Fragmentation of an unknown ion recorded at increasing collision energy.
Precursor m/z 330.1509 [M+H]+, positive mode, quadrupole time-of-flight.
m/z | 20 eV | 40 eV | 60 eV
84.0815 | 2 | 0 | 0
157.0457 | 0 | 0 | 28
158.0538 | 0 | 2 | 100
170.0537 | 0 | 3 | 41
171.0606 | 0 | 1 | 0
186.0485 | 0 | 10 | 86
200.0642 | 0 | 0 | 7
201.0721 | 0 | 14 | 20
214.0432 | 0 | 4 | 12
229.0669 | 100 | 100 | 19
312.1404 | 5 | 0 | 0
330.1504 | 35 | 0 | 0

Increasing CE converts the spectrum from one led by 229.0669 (C14H10FO2+) to one led by 158.0538 (C11H7F+).
{"fragments": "229.0669 C14H10FO2+, 214.0432 C13H7FO2+, 201.0721 C13H10FO+, 186.0485 C12H7FO+, 170.0537 C12H7F+, 158.0538 C11H7F+, 157.0457 C11H6F+", "formula": "C19H20FNO3", "smiles": "COc1ccc(-c2ccc(C(=O)N3CCCC(O)C3)c(F)c2)cc1"}
